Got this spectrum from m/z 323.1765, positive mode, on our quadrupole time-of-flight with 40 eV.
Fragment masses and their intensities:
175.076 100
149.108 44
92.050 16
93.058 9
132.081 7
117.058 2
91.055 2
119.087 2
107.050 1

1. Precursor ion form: [M+H]+
2. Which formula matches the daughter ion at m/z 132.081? C9H10N+
3. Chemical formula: C20H22N2O2
4. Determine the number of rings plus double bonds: 11
5. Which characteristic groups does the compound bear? amide, phenol, benzene ring, pyridine
6. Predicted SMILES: O=C(c1ccc2c(c1O)CCCC2)N(Cc1ccccn1)C1CC1
